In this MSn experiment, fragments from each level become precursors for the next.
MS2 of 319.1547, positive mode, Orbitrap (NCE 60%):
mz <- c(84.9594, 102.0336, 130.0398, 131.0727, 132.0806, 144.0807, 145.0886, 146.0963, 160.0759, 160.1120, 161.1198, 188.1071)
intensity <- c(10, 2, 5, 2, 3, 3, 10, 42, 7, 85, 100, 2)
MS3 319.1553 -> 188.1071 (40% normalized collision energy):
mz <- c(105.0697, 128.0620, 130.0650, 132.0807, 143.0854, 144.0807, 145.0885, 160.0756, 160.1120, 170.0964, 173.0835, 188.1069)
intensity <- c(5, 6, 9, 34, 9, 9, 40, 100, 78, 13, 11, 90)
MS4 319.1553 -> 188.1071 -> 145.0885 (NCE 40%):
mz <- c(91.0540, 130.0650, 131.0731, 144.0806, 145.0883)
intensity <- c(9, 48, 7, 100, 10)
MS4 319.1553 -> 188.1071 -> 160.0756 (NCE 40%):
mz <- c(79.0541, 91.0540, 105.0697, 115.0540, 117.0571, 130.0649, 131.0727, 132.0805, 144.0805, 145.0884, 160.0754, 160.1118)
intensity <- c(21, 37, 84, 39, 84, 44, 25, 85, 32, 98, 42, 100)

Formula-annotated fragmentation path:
C19H19N4O+ -(C7H5N3)-> C12H14NO+ -(C2H3O)-> C10H11N+
C19H19N4O+ -(C7H5N3)-> C12H14NO+ -(C2H4)-> C10H10NO+
Adduct:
[M+H]+
What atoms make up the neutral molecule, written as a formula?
C19H18N4O
Compound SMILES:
Cc1cc(C)c2c(c1)CCCN2C(=O)c1nnc2ccccc2n1
